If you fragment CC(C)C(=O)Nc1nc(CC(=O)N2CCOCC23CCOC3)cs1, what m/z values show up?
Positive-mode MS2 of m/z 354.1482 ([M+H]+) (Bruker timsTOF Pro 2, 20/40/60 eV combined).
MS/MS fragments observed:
83.0503 5 C5H7O+
113.0177 18 C4H5N2S+
116.0712 3 C5H10NO2+
126.0922 5 C7H12NO+
141.0127 5 C5H5N2OS+
144.1027 28 C7H14NO2+
155.0645 3 C7H11N2S+
183.0595 46 C8H11N2OS+
211.0542 9 C9H11N2O2S+
254.0961 2 C11H16N3O2S+
284.1074 3 C12H18N3O3S+
354.1495 100 C16H24N3O4S+
